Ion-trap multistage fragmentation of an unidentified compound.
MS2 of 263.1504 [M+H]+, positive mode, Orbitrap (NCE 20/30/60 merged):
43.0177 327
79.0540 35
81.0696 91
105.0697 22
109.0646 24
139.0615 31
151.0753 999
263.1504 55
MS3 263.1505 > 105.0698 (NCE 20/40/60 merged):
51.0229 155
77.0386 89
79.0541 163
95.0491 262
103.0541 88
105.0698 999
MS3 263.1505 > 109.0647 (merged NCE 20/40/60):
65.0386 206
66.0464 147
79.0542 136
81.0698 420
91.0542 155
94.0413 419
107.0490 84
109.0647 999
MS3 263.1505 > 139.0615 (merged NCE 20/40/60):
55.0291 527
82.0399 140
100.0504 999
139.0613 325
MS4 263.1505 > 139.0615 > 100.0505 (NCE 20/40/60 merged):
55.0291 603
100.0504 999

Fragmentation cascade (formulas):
C13H19N4O2+ -(C5H10N4O2)-> C8H9+
C13H19N4O2+ -(C6H10N4O)-> C7H9O+
C13H19N4O2+ -(C8H12O)-> C5H7N4O+ -(C2HN)-> C3H6N3O+
- Elemental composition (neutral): C13H18N4O2
- Top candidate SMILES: c1(C(C)C)cc(C(=O)N(C)Cc2ncn[nH]2)c(C)o1
